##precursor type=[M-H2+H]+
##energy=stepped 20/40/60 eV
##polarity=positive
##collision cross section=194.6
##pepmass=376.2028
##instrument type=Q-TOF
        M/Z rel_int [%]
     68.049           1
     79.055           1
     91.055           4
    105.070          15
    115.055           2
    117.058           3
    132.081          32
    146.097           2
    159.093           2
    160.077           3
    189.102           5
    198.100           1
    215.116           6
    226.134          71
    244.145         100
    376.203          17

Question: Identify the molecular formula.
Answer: C23H27N3O2
Question: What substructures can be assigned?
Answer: amide; benzene ring; pyridine; pyrrolidine
Question: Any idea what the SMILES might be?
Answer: c1cccc(CCC(=O)N2CCC(NC(=O)c3ccc4c(n3)CCCC4)C2)c1
